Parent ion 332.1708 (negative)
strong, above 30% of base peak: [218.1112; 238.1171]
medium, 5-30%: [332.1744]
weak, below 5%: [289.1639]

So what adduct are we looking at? [M-H]-. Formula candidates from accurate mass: C14H22F3N5O (+1.3 ppm), C13H26F3NO5 (+5.3 ppm), C16H25F2NO4 (+8.7 ppm); 24 CHNOPSFCl formulas within 10 ppm. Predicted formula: C14H22F3N5O. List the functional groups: tertiary amine; urea; piperidine; pyrazole; trifluoromethyl. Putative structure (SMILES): Cc1n[nH]cc1CNC(=O)NCC1CCN(CC(F)(F)F)CC1. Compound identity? 3-[(3-methyl-1H-pyrazol-4-yl)methyl]-1-{[1-(2,2,2-trifluoroethyl)piperidin-4-yl]methyl}urea. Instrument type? Bruker timsTOF Pro 2. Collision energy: stepped 20/40 eV. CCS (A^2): 172.1.
